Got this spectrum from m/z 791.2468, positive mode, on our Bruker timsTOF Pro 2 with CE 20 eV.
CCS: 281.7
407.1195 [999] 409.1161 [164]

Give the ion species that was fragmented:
[2M+Na]+
Elemental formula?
C16H24N4O3S2
